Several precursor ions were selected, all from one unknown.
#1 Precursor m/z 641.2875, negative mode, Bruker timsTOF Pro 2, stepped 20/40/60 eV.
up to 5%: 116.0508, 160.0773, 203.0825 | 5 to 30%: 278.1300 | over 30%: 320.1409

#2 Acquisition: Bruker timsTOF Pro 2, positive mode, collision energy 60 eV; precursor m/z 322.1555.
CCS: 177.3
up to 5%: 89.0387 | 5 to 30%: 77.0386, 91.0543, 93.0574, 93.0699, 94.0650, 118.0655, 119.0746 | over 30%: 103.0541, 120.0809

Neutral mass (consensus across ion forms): 321.1474 from 641.2875 as [2M-H]-, 321.1482 from 322.1555 as [M+H]+
FORMULA	C19H19N3O2
FRAGMENTS	from the [2M-H]- precursor, 320.1409 C19H18N3O2-, 278.1300 C17H16N3O-, 116.0508 C8H6N-
SMILES	CC(=O)Nc1cccc(C(C)NC(=O)c2cc3ccccc3[nH]2)c1
NAME	N-[1-(3-acetamidophenyl)ethyl]-1H-indole-2-carboxamide
